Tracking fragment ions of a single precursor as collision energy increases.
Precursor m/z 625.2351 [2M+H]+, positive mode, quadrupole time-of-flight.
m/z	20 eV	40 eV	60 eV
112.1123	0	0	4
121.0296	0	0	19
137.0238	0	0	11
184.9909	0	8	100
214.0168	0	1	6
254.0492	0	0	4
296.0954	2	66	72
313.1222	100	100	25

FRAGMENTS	296.0954 C14H18NO4S+; 184.9909 C7H5O4S+; 121.0296 C7H5O2+
FORMULA	C14H20N2O4S
NAME	1-[1-(1,3-dioxaindane-5-sulfonyl)piperidin-2-yl]ethan-1-amine
SMILES	c1cc2c(cc1S(=O)(=O)N1CCCCC1C(C)N)OCO2
